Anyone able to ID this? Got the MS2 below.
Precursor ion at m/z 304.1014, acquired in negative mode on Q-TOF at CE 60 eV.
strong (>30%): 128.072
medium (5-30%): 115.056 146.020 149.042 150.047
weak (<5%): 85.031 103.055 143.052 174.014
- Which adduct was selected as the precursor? [M-H]-
- Deduce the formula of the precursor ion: C16H18NO3S-
- Give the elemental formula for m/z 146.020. C9H6S-
- Which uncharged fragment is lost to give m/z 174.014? C6H12NO2
- What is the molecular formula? C16H19NO3S
- SMILES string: CC1(C(=O)O)CCN(C(=O)C2SCCc3ccccc32)C1
- What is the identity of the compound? 1-(3,4-dihydro-1H-2-benzothiopyran-1-carbonyl)-3-methylpyrrolidine-3-carboxylic acid
